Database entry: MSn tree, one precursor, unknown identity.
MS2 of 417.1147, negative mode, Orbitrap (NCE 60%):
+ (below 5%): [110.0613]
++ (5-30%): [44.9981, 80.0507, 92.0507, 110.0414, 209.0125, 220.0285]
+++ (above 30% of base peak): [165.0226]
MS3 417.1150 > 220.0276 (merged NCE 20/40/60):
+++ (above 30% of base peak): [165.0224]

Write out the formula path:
C17H20ClF2N4O4- -(C7H13F2NO3)-> C10H7ClN3O-
ADDUCT	[M+HCOO]-
FORMULA	C16H19ClF2N4O2
SMILES	Cn1c(CNC(=O)N2CCC(F)(F)C(CO)C2)nc2cccc(Cl)c21
